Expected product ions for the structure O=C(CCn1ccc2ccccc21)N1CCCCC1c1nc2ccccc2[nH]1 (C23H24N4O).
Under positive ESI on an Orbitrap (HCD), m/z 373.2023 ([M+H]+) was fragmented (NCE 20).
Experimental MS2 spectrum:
<pre>
peak_mz: 373.2017 h: 100 assignment: C23H25N4O+
peak_mz: 84.0806 h: 14 assignment: C5H10N+
peak_mz: 202.1337 h: 9 assignment: C12H16N3+
peak_mz: 119.0603 h: 6 assignment: C7H7N2+
peak_mz: 256.1438 h: 3 assignment: C15H18N3O+
peak_mz: 133.0759 h: 2 assignment: C8H9N2+
</pre>
